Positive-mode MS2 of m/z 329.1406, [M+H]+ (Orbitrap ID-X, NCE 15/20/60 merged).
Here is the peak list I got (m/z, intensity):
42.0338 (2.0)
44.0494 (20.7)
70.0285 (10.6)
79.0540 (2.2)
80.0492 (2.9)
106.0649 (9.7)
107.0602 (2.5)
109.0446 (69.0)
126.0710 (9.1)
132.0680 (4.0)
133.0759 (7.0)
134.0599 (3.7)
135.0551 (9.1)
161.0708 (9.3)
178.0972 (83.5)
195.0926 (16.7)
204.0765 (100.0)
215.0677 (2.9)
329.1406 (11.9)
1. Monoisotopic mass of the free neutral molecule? 328.1336
2. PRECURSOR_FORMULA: C17H18FN4O2+
3. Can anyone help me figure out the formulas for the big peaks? 204.0765 C10H10N3O2+, 195.0926 C10H12FN2O+, 178.0972 C9H12N3O+, 161.0708 C9H9N2O+, 109.0446 C7H6F+, 106.0649 C7H8N+, 70.0285 C3H4NO+, 44.0494 C2H6N+
4. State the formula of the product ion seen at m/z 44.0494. C2H6N+
5. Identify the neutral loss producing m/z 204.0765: C7H8FN
6. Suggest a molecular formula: C17H17FN4O2
7. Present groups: urea, benzene ring, furan, pyrazole, aryl fluoride
8. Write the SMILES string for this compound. O=C(NCCn1cc(-c2ccco2)cn1)NCc1ccc(F)cc1
